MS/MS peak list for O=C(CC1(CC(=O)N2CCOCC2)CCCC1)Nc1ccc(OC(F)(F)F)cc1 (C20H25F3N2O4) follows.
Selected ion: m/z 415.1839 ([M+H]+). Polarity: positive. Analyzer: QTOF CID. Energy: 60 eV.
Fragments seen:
81.071 28 C6H9+
88.076 41 C4H10NO+
95.086 19 C7H11+
109.065 39 C7H9O+
114.055 100 C5H8NO2+
176.032 45 C7H5F3NO+
210.150 61
238.145 14
